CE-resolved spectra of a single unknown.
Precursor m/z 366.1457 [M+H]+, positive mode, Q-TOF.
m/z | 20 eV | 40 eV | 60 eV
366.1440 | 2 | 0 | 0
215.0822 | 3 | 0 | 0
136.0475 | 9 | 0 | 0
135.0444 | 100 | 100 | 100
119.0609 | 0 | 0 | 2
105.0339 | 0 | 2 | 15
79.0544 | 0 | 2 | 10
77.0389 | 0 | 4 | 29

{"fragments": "135.0444 C8H7O2+, 105.0339 C7H5O+, 79.0544 C6H7+, 77.0389 C6H5+", "formula": "C20H19N3O4", "smiles": "O=C(CCCc1nc(-c2ccccc2)no1)NCc1ccc2c(c1)OCO2"}
